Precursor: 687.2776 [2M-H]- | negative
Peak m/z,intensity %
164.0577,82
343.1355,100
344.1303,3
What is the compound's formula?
C16H20N6OS
Label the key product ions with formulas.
343.1355 C16H19N6OS-, 164.0577 C6H6N5O-
What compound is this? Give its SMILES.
Cn1ncc2c(=O)[nH]c(NCC(c3cccs3)N3CCCC3)nc21
Instrument:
Bruker timsTOF Pro 2
CE:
40 eV
Collision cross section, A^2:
260.3
